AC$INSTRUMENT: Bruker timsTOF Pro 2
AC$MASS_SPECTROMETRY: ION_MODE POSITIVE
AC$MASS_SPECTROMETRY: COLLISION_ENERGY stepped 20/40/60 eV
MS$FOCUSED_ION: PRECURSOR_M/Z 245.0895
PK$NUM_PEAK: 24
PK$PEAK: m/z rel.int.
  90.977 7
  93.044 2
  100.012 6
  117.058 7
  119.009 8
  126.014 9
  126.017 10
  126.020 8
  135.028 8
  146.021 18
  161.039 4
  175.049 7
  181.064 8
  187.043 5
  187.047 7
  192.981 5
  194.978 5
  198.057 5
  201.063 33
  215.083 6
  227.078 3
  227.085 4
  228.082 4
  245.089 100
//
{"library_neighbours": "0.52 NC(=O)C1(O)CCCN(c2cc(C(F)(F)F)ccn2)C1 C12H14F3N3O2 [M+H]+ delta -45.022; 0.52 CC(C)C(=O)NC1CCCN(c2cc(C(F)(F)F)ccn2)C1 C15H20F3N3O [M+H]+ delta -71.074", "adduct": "[M+H-CH3OH]+", "formula": "C12H15F3N2O2", "fragments": "201.063 C9H8F3N2+; 146.021 C6H3F3N+; 126.014 C6H2F2N+", "smiles": "COC1CC(CO)N(c2cc(C(F)(F)F)ccn2)C1"}
